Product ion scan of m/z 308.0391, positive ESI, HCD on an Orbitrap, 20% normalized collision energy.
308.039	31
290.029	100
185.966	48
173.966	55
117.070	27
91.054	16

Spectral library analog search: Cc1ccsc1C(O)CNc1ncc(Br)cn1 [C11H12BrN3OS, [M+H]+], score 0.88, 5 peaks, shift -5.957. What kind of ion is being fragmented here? [M+H]+. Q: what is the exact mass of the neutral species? 307.0320. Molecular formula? C13H14BrN3O. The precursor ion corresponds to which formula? C13H15BrN3O+. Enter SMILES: OC(CNc1ncc(Br)cn1)Cc1ccccc1.
